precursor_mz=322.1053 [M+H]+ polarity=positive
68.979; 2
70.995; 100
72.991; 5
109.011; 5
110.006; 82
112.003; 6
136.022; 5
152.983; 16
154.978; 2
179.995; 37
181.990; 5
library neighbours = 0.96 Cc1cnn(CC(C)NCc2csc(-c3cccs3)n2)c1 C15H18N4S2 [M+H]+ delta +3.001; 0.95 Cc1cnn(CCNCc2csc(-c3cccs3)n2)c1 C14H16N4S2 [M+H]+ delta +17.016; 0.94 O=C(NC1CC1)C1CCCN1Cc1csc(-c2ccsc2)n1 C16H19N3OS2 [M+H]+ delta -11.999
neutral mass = 321.0970
candidate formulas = C8H16F4N5O2P (+0.8 ppm), C15H19N3OS2 (+3.3 ppm), C14H16ClN5O2 (-3.8 ppm), C13H21FNO3PS (+5.1 ppm), C9H16ClN7O4 (+8.7 ppm); 63 CHNOPSFCl formulas within 10 ppm
formula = C15H19N3OS2
groups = amide; tertiary amine; thiophene; thiazole
smiles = c1ccc(-c2nc(CN(CC(N)=O)C3CCCC3)cs2)s1
instrument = Bruker timsTOF Pro 2
collision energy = 60 eV
ccs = 173.2
